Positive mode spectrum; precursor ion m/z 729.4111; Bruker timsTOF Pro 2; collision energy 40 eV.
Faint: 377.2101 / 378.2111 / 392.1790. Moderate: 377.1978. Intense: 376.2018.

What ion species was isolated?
[2M+Na]+
Neutral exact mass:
353.2103
What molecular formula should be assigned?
C21H27N3O2
